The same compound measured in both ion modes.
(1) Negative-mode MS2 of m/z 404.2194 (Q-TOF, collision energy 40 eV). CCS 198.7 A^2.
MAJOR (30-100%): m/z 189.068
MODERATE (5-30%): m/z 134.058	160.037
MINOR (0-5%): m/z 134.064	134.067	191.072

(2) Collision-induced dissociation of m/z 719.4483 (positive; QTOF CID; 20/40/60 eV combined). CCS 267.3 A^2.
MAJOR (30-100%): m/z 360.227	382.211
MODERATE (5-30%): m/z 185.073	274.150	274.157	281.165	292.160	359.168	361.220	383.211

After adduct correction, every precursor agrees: 359.2212 from 404.2194 as [M+HCOO]-; 359.2205 from 719.4483 as [2M+H]+.
1. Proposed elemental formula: C20H29N3O3
2. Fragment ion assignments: from the [M+HCOO]- precursor, 189.068 C10H9N2O2-
3. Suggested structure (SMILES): NC(=O)c1cccc(CCNC(=O)N2CCC(OC3CCCC3)CC2)c1
